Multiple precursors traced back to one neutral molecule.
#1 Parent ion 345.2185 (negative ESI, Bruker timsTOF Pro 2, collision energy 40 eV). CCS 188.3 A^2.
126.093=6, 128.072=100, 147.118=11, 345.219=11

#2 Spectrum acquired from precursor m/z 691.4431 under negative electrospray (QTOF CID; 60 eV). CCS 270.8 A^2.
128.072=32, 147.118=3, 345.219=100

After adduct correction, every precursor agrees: 346.2258 from 345.2185 as [M-H]-; 346.2252 from 691.4431 as [2M-H]-.
{"formula": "C20H30N2O3", "fragments": "from the [M-H]- precursor, 147.118 C11H15-; 128.072 C6H10NO2-; 126.093 C7H12NO-", "name": "1-(2-{[(4-tert-butylphenyl)methyl](methyl)amino}acetyl)piperidine-4-carboxylic acid", "smiles": "N(C)(CC(=O)N1CCC(C(=O)O)CC1)Cc1ccc(C(C)(C)C)cc1"}
